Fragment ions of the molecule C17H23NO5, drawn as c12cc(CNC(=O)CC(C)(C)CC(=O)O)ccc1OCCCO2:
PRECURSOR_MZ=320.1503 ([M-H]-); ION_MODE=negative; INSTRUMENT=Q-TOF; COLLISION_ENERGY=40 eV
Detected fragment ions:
strong (>30%): 160.077 176.073 178.087 276.162
medium (5-30%): 220.098 231.126 258.150 260.130
